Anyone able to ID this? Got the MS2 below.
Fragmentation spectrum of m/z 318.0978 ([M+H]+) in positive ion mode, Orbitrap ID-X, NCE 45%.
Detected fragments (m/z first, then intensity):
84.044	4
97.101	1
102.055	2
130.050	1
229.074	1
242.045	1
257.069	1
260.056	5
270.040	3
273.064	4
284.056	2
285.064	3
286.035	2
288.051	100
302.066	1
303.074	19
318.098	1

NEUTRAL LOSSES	CH3 (a methyl radical) to 303.074
FORMULA	C16H15NO6
NAME	buxifoliadine-H
SMILES	COc1c(O)ccc2c(=O)c3c(O)cc(O)c(OC)c3n(C)c12
